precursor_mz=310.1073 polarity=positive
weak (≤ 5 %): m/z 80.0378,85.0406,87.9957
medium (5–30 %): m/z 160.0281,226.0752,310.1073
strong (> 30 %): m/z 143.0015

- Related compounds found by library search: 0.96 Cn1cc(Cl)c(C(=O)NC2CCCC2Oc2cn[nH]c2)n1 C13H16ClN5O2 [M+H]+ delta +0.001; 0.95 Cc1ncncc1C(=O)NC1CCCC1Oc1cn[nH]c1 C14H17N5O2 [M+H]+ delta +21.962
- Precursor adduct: [M+H]+
- Molecular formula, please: C13H16ClN5O2
- Give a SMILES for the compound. Cn1ncc(Cl)c1C(=O)NC1CCCC1Oc1cn[nH]c1
- Instrument: Bruker timsTOF Pro 2
- Energy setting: 20/40/60 eV combined
- CCS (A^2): 171.9
